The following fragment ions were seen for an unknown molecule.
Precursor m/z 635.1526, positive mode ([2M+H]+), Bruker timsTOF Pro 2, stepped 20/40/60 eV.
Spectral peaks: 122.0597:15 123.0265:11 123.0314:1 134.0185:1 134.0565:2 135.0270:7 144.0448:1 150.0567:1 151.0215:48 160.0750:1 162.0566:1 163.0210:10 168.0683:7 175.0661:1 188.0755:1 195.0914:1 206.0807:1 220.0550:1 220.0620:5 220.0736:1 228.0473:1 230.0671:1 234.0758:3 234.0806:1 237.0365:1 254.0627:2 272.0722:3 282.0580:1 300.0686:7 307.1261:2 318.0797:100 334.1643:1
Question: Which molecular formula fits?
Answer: C16H15NO4S
Question: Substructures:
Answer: carboxylic acid, amide, benzene ring, thiophene
Question: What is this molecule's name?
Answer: rac-2-{3-[(1R,2R)-2-(thiophen-3-yl)cyclopropaneamido]phenoxy}acetic acid
Question: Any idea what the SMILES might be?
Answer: O=C(O)COc1cccc(NC(=O)C2CC2c2ccsc2)c1
